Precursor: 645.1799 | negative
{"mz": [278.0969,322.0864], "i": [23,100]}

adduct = [2M-H]-
formula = C14H17N3O4S
precursor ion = C28H33N6O8S2-
fragments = 322.0864 C14H16N3O4S-, 278.0969 C13H16N3O2S-
smiles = CCn1cc(S(=O)(=O)Nc2cccc(CC(=O)O)c2)nc1C
instrument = Bruker timsTOF Pro 2
collision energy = 20 eV
ccs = 236.0
